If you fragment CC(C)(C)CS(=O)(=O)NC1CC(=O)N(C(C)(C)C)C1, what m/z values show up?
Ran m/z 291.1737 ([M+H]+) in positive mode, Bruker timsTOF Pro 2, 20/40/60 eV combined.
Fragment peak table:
#1 84.045,104 C4H6NO+
#2 101.072,288 C4H9N2O+
#3 235.112,999 C9H19N2O3S+
#4 291.175,143 C13H27N2O3S+
